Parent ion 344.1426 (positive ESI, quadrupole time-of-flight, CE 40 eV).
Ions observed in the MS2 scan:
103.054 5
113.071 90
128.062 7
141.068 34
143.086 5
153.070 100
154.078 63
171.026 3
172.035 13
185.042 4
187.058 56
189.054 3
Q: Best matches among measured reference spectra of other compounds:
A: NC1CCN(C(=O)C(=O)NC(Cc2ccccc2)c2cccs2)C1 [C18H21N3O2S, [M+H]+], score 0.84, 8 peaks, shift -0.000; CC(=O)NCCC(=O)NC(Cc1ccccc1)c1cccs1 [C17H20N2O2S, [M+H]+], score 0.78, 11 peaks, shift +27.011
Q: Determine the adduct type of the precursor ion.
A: [M+H]+
Q: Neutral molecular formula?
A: C18H21N3O2S
Q: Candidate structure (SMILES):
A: O=C(CN1CCCNC1=O)NC(Cc1ccccc1)c1cccs1
